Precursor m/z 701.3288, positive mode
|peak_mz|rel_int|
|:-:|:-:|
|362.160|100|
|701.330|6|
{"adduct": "[2M+Na]+", "formula": "C18H21N5O2", "precursor_ion": "C36H42N10NaO4+", "instrument": "Bruker timsTOF Pro 2", "collision_energy": "20 eV", "ccs": "251.5"}
